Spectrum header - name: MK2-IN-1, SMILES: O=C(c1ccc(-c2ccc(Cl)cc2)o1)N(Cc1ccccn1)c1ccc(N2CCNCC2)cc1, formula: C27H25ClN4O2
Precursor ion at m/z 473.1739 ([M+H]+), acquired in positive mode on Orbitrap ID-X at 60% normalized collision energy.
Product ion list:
161.071, 1.000
226.134, 0.932
339.089, 0.535
149.015, 0.510
205.005, 0.474
203.105, 0.092
176.118, 0.091
268.168, 0.084
119.060, 0.066
136.076, 0.057
147.092, 0.049
211.110, 0.030
